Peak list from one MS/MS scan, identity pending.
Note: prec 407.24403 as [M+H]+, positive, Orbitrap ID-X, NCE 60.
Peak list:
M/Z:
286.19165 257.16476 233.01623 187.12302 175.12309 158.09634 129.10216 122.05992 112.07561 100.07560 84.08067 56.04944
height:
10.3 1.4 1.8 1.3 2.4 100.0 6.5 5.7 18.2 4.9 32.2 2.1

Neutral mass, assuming [M+H]+: 407.24403 - 1.0073 = 406.2368 Da.
29 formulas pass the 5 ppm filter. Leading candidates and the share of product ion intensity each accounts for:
C24H30N4O2 -0.3 ppm, 99%
C21H31FN4O3 -3.1 ppm, 99%
C17H27FN10O +3.5 ppm, 99%
C22H35N2O3P -4.4 ppm, 99%
C23H35ClN2O2 -4.8 ppm, 99%
Coverage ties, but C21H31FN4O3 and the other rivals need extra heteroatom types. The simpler C24H30N4O2 is right (-0.3 ppm; RDBE 12).
Main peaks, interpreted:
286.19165 C17H24N3O+, loss of C7H7NO
158.09634 C11H12N+, loss of C13H19N3O2
129.10216 C6H13N2O+, loss of C18H18N2O
122.05992 C7H8NO+, loss of C17H23N3O
112.07561 C6H10NO+, loss of C18H21N3O
100.07560 C5H10NO+, loss of C19H21N3O
84.08067 C5H10N+, loss of C19H21N3O2; tetrahydropyridinium (piperidine type)
Which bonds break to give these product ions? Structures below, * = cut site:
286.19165 *N1CCCC(C(=O)NCCc2c[nH]c3ccc(C)cc23)C1
158.09634 *CCc1c[nH]c2ccc(C)cc12
129.10216 *NC(=O)C1CCCN(*)C1
122.05992 *C(=O)c1[nH]c(C)cc1C
Record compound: 1-(3,5-DIMETHYL-1H-PYRROLE-2-CARBONYL)-N-[2-(5-METHYL-1H-INDOL-3-YL)ETHYL]PIPERIDINE-3-CARBOXAMIDE [C24H30N4O2] Cc1ccc2[nH]cc(CCNC(=O)C3CCCN(C(=O)c4[nH]c(C)cc4C)C3)c2c1
